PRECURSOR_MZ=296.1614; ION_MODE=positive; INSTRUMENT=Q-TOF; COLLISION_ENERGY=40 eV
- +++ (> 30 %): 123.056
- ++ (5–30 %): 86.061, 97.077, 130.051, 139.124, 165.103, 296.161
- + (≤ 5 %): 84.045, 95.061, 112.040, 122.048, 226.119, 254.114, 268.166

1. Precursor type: [M+H]+
2. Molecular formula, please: C14H21N3O4
3. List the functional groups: carboxylic acid, amide, morpholine, pyrazole
4. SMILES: CCCn1nc(C)c(C(=O)N2CCOC(C(=O)O)C2)c1C
